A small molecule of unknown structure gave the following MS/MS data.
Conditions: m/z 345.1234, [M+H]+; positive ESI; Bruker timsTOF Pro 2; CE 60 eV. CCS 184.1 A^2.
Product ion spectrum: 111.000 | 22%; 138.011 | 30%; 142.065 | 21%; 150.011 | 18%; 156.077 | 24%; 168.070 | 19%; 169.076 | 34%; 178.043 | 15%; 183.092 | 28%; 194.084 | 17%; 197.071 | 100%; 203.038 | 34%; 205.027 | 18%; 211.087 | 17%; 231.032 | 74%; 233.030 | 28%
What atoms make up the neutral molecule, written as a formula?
C16H17ClN6O
Structure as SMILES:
CC(C)c1c(C(=O)NCc2nnc[nH]2)cnn1-c1ccccc1Cl
